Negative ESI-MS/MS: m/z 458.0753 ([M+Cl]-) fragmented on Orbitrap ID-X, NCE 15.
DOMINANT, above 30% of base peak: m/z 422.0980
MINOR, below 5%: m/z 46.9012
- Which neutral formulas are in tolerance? C22H18FN3O3S (+1.4 ppm), C21H17N3O7 (-1.8 ppm), C14H14FN9O6 (+1.9 ppm), C19H25ClF3NS2 (-2.4 ppm), C14H22FN5O5S2 (+3.0 ppm); 110 CHNOPSFCl formulas within 5 ppm
- Suggest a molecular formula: C22H18FN3O3S
- Which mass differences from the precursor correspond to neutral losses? ClH (hydrogen chloride) to 422.0980
- double_bond_equivalents: 15
- SMILES: Cc1ccc(S(C)(=O)=O)cc1C(=O)Nc1ccc(-c2nc3c(F)cccc3[nH]2)cc1
